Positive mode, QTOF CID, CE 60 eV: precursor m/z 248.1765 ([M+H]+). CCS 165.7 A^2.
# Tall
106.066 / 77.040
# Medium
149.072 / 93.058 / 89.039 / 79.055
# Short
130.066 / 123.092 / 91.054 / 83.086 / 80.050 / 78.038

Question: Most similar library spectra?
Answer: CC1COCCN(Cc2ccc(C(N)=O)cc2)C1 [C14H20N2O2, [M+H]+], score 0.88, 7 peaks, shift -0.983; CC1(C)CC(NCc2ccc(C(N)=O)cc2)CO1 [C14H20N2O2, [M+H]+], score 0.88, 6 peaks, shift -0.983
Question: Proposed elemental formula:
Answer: C14H21N3O
Question: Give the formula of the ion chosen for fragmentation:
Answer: C14H22N3O+
Question: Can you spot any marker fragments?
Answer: 77.040 = phenyl
Question: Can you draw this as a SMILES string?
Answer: NC(=O)NCc1ccc(NC2CCCCC2)cc1
